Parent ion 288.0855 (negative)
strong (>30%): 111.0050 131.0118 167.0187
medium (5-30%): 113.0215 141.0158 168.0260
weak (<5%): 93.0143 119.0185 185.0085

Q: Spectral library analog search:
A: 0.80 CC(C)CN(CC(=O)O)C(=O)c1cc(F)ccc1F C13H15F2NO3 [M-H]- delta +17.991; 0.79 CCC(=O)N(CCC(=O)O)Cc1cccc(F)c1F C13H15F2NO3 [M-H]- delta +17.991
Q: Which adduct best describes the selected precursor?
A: [M-H]-
Q: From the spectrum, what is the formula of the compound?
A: C13H14F3NO3
Q: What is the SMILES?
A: CCC(C)N(CC(=O)O)C(=O)c1ccc(F)c(F)c1F
Q: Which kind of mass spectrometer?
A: Bruker timsTOF Pro 2
Q: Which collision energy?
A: 40 eV
Q: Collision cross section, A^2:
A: 160.2
